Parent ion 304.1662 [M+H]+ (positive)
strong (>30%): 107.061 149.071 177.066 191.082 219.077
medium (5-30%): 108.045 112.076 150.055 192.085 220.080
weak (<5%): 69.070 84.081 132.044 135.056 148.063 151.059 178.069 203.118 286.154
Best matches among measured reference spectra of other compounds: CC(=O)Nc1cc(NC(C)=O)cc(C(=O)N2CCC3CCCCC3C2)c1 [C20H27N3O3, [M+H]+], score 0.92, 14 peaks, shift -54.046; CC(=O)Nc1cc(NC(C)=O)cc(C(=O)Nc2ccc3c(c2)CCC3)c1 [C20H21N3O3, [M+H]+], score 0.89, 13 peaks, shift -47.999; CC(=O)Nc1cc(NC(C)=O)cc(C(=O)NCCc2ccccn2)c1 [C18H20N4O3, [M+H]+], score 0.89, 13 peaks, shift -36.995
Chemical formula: C16H21N3O3
Peak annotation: 219.077 C11H11N2O3+, 191.082 C10H11N2O2+, 177.066 C9H9N2O2+, 149.071 C8H9N2O+, 112.076 C6H10NO+
Neutral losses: C5H11N (piperidine) to 219.077
Which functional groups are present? amide; benzene ring; piperidine
Identify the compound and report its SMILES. CC(=O)Nc1cc(NC(C)=O)cc(C(=O)N2CCCCC2)c1
Which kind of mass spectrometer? Bruker timsTOF Pro 2
CE: 40 eV
Collision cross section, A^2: 176.1
